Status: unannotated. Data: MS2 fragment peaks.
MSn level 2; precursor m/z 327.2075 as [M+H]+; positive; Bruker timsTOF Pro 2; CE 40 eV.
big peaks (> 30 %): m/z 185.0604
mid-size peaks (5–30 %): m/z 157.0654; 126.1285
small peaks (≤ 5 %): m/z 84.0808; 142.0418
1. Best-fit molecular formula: C20H26N2O2
2. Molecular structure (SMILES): COc1ccc2cc(C(=O)NC3CCN(C(C)C)CC3)ccc2c1
3. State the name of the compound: 6-methoxy-N-[1-(propan-2-yl)piperidin-4-yl]naphthalene-2-carboxamide
